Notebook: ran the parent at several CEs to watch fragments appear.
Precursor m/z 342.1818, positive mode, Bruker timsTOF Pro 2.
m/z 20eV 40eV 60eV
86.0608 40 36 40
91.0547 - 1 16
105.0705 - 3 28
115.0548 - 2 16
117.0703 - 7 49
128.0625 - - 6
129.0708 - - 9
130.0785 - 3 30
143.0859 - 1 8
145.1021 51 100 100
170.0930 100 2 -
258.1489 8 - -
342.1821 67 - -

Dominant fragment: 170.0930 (C7H12N3O2+) at low energy, 145.1021 (C11H13+) at high energy.
What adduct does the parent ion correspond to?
[M+H]+
Which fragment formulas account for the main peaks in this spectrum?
170.0930 C7H12N3O2+; 145.1021 C11H13+; 130.0785 C10H10+; 117.0703 C9H9+; 115.0548 C9H7+; 105.0705 C8H9+; 91.0547 C7H7+; 86.0608 C4H8NO+
What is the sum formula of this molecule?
C19H23N3O3
Structural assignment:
Cc1noc(C2CC(O)CN2C(=O)Cc2ccc3c(c2)CCCC3)n1
